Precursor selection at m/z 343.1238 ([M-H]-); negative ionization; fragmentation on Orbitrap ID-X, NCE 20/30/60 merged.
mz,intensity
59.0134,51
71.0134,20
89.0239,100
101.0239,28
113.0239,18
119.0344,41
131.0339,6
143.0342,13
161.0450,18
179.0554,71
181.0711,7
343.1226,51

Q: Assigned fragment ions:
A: 179.0554 C6H11O6-, 89.0239 C3H5O3-, 59.0134 C2H3O2-
Q: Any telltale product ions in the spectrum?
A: 113.0239 = hexuronic-acid or hexose ring fragment, 59.0134 = acetate or sugar cross-ring ion
Q: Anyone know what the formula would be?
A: C12H24O11
Q: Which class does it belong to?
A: Fatty Acyls / Fatty acyl glycosides
Q: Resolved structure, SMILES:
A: C1(O)C(O)C(CO)OC(OC(C(O)CO)C(O)C(O)CO)C1O
Q: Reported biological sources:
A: Helianthus annuus
